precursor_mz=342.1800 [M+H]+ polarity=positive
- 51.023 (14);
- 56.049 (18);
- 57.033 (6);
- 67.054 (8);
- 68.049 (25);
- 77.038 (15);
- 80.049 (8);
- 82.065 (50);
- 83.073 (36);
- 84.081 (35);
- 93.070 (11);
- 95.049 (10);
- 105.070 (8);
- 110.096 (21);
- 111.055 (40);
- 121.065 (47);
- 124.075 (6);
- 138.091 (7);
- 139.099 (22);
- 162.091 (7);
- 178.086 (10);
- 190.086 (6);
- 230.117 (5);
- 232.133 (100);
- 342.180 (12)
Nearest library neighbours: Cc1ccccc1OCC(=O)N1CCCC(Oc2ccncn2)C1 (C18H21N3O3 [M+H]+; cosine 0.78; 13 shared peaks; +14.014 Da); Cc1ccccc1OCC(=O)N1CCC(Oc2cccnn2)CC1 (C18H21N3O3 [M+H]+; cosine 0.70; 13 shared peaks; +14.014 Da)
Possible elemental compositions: C14H32ClN3S2 (+0.3 ppm), C13H28ClN3O5 (+2.9 ppm), C19H23N3O3 (-3.6 ppm), C11H25ClFN7O2 (-4.4 ppm), C16H33Cl2NS (+4.8 ppm); 22 CHNOPSFCl formulas within 5 ppm
Top-ranked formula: C19H23N3O3
Product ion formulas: 232.133 C14H18NO2+, 121.065 C8H9O+, 111.055 C5H7N2O+, 83.073 C5H9N+, 82.065 C5H8N+
Class-specific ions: 84.081 = tetrahydropyridinium (piperidine type); 77.038 = phenyl
What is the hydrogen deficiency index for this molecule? 10
Notes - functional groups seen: amide; benzene ring; piperidine; pyrimidine
Proposed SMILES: Cc1cnc(OC2CCN(C(=O)C(C)Oc3ccccc3)CC2)nc1
Instrument: Orbitrap ID-X, MSn scans merged into one pseudo-MS2
Which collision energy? NCE 15/20/40/60 merged
